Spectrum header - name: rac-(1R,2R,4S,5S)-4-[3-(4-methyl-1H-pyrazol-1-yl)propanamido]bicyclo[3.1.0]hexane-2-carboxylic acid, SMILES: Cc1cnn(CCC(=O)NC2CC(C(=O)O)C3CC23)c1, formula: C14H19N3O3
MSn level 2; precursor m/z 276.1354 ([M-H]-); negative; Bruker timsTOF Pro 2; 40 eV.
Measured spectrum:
**strong** 81.0466 [C4H5N2-] 140.0720 [C7H10NO2-]
**medium** 150.0929 [C9H12NO-] 194.0826 [C10H12NO3-]
**weak** 94.0665 [C6H8N-]
CCS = 165.0
